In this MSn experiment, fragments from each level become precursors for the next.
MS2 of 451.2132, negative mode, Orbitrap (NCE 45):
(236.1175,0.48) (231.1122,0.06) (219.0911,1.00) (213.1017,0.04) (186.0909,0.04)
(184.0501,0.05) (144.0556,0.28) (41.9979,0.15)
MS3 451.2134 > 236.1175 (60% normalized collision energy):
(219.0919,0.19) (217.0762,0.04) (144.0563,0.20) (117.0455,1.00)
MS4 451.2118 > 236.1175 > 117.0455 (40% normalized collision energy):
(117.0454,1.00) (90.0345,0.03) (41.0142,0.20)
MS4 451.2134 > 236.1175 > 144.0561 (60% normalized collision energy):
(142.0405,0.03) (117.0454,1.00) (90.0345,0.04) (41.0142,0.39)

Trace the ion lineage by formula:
C28H27N4O2- -(C13H13NO2)-> C15H14N3- -(C8H9N)-> C7H5N2-
C28H27N4O2- -(C13H13NO2)-> C15H14N3- -(C7H8)-> C8H6N3-
ADDUCT	[M-H]-
FORMULA	C28H28N4O2
SMILES	CC(C)C(C(=O)NC(Cc1ccccc1)c1nc2ccccc2[nH]1)N1Cc2ccccc2C1=O
